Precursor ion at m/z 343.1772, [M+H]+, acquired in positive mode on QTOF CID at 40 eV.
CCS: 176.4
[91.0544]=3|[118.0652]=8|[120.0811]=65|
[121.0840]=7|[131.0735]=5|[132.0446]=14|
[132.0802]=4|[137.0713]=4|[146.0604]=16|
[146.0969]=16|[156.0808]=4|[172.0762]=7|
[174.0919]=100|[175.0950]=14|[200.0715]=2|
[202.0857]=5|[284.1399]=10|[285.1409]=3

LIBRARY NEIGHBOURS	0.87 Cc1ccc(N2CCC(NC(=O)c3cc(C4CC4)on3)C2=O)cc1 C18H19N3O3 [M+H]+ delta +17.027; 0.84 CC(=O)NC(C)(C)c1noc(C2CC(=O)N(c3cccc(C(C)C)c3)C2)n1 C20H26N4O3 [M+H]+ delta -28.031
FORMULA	C18H22N4O3
GROUPS	amide, lactam, benzene ring
SMILES	CC(=O)NC(C)(C)c1noc(C2CC(=O)N(c3ccc(C)cc3)C2)n1
